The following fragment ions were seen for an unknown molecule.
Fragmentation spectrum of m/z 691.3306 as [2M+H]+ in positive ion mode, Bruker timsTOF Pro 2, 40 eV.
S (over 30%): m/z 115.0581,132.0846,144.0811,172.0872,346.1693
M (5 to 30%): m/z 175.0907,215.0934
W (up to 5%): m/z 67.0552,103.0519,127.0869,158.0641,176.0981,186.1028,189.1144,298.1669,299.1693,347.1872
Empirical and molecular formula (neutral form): C17H23N5OS. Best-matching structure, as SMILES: CSC1(CNC(=O)NC(C)c2ccc(-n3ccnn3)cc2)CCC1.
